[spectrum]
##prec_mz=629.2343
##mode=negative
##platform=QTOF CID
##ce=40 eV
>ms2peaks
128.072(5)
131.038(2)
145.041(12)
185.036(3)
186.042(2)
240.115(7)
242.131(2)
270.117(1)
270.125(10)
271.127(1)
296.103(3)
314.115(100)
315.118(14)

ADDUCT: [2M-H]-
FORMULA: C16H17N3O4
SMILES: O=C(O)C1CCCCN1C(=O)Cn1ncc(=O)c2ccccc21
